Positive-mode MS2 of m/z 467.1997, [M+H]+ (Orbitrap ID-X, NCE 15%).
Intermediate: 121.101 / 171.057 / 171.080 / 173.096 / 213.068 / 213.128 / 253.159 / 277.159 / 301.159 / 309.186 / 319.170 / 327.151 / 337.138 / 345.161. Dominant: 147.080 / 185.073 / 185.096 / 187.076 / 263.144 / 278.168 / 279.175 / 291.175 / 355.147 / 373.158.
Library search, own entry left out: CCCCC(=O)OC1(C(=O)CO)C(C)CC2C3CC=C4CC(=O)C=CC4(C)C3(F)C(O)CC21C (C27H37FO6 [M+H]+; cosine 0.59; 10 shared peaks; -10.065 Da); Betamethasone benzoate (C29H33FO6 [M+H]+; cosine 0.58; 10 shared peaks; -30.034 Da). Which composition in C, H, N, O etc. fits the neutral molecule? C25H32ClFO5. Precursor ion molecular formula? C25H33ClFO5+.
